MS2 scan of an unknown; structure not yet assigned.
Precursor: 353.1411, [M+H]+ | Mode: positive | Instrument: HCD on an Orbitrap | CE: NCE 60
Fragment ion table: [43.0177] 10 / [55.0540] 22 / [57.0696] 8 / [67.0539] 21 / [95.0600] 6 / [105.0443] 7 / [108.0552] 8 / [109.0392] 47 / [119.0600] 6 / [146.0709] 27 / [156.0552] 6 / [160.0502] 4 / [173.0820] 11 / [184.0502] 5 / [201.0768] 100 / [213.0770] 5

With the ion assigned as [M+H]+, the free molecule has mass 353.1411 - 1.0073 = 352.1338.
38 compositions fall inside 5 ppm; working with C16H18F2N4O3 (-2.5 ppm; RDBE 9).
Interpretation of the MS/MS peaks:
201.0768 C10H9N4O+, loss of C6H10F2O2
173.0820 C9H9N4+, loss of C7H10F2O3
146.0709 C8H8N3+, loss of C8H11F2NO3
109.0392 C5H5N2O+, loss of C11H14F2N2O2
108.0552 C5H6N3+, loss of C11H13F2NO3
67.0539 C5H7+, loss of C11H12F2N4O3
57.0696 C4H9+, loss of C12H10F2N4O3; butyl cation
55.0540 C4H7+, loss of C12H12F2N4O3
43.0177 C2H3O+, loss of C14H16F2N4O2
For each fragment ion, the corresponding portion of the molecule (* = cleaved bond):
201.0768 *c1ccc(NC(=O)c2cnn(*)c2C)cn1
Result: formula C16H18F2N4O3, SMILES Cc1c(C(=O)Nc2ccc(OC(F)F)nc2)cnn1C1CCOCC1
